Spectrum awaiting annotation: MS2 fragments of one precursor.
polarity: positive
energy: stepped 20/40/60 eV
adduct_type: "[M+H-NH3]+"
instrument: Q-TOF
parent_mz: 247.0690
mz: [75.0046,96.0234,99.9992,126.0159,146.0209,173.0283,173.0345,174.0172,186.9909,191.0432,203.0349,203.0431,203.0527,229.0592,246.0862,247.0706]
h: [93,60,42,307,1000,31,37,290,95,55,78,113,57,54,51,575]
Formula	C10H12F3N3O2
Smiles	NC(CO)CNC(=O)c1ccc(C(F)(F)F)cn1
